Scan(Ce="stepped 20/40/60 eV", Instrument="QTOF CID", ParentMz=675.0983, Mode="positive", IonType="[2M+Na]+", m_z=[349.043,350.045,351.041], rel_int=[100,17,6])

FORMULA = C14H12F2N2O3S
PRECURSOR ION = C28H24F4N4NaO6S2+
